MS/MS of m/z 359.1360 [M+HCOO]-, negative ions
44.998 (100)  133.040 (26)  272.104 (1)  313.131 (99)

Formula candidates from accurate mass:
C16H18N4O3 (-0.3 ppm), C13H22ClF3N2O (+1.7 ppm), C11H19ClN8O (+2.4 ppm), C13H19FN4O4 (-3.9 ppm); 21 CHNOPSFCl formulas within 5 ppm
What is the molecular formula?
C16H18N4O3
Which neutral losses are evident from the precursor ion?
CH2O2 (formic acid from the adduct) to 313.131
RDBE:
10
Molecular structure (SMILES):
Cc1noc(C)c1CC(=O)NCCn1cc(-c2ccoc2)cn1
Instrument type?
Orbitrap ID-X
Collision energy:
20% (normalized)
